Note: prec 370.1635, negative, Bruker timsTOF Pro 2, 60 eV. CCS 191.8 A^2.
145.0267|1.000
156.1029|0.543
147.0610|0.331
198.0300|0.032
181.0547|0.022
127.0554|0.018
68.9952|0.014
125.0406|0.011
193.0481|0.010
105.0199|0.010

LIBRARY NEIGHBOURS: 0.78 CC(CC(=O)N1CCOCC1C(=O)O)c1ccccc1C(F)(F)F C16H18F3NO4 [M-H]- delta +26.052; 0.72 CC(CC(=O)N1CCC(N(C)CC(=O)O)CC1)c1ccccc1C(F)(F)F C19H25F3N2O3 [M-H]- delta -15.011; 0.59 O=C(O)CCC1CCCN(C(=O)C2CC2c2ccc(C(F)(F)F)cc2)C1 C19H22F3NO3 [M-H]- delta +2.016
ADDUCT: [M-H]-
CANDIDATE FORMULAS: C19H24F3NO3 (-0.1 ppm), C16H25N3O7 (+4.1 ppm), C16H26ClN5O3 (-4.4 ppm); 64 CHNOPSFCl formulas within 10 ppm
FORMULA: C19H24F3NO3
FRAGMENTS: 198.0300 C10H5F3O-; 156.1029 C8H14NO2-; 147.0610 C10H8F-; 145.0267 C7H4F3-
SMILES: CC(CC(=O)N1CCCC(CCC(=O)O)C1)c1ccccc1C(F)(F)F
